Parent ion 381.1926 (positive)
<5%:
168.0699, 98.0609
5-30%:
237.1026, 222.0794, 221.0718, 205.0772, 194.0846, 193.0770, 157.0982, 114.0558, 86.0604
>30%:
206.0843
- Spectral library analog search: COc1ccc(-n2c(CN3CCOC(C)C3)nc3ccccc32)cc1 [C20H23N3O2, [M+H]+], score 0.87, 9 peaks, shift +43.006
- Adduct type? [M+H]+
- So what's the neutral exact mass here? 380.1848
- Empirical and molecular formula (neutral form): C21H24N4O3
- Molecular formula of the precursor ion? C21H25N4O3+
- Determine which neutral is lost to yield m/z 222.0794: C7H15N2O2
- rdbe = 12
- Structural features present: amide; methoxy; tertiary amine; benzene ring; morpholine; imidazole
- SMILES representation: CNC(=O)C1CN(Cc2nc3ccccc3n2-c2ccc(OC)cc2)CCO1
- Instrument: Bruker timsTOF Pro 2
- Energy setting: 60 eV
- Collision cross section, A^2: 193.7
